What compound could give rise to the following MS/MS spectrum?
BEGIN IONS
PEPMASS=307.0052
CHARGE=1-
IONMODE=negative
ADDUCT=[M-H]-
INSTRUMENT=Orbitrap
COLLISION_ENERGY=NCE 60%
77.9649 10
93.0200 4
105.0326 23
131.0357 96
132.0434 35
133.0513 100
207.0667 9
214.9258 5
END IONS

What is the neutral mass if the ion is [M-H]-? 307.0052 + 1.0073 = 308.0125 Da.
Mass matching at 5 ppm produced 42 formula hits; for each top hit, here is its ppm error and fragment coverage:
C8H7F3N6S2 -0.3 ppm, 91%
C11H9N4O3PS -2.7 ppm, 95%
C12H9ClN4O2S -3.2 ppm, 98%
Scoring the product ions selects C12H9ClN4O2S (mass error -3.2 ppm, RDBE 10).
Consistent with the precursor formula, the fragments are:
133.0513 C6H5N4-, loss of C6H3ClO2S
132.0434 C6H4N4-, loss of C6H4ClO2S
131.0357 C6H3N4-, loss of C6H5ClO2S
77.9649 NO2S-, loss of C12H8ClN3
Note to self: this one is O=S(=O)(Nc1cccn2ncnc12)c1ccccc1Cl, C12H9ClN4O2S.
